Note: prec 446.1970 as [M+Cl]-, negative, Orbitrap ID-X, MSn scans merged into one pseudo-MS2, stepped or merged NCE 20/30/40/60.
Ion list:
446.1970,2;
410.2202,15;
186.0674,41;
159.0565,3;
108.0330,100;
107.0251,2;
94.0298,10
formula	C22H29N5O3
smiles	CCC(CC)C(=O)N1CCC(NC(=O)Nc2ccc(Oc3cccnc3)nc2)CC1
